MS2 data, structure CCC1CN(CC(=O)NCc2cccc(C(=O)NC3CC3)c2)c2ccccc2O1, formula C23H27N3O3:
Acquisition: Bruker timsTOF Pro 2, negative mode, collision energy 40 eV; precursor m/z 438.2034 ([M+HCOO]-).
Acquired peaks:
mid [5–30 %]: 107.037 108.045 [C6H6NO-] 120.044 [C7H6NO-] 162.093 [C10H12NO-] 189.104 [C11H13N2O-] 215.082 [C12H11N2O2-] 231.113 [C13H15N2O2-] 281.128 [C17H17N2O2-]
high [> 30 %]: 118.029 [C7H4NO-] 176.108 [C11H14NO-] 202.086 [C12H12NO2-] 392.198 [C23H26N3O3-]
Ion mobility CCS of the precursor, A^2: 203.7
